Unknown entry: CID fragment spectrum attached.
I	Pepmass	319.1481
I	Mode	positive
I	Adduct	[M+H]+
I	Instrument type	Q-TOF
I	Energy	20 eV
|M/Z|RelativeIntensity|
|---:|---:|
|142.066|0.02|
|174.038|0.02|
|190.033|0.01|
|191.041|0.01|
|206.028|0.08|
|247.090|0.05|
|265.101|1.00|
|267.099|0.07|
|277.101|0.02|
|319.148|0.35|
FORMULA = C17H22N2O2S
SMILES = CCCN(CC1CC1)S(=O)(=O)c1cccc2cc(C)cnc12
